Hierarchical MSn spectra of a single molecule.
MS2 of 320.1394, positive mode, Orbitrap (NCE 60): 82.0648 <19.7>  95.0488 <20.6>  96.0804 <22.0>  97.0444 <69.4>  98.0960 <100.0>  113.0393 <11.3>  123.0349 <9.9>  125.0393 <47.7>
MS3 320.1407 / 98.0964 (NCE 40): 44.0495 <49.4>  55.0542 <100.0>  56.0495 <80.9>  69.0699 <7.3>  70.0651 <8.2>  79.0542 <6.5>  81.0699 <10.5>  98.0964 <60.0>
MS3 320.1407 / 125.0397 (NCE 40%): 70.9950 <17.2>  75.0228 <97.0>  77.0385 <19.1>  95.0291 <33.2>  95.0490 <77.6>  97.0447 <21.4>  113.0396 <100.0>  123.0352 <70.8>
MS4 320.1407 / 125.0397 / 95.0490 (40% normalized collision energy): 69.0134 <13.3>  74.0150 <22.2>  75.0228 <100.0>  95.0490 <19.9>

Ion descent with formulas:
C16H19FN3O3+, minus C10H7FN2O3 gives C6H12N+
C16H19FN3O3+, minus C9H13N3O2 gives C7H6FO+
Adduct	[M+H]+
Formula	C16H18FN3O3
Smiles	O=C(COc1ccccc1F)N1CCCCCC1c1ncon1
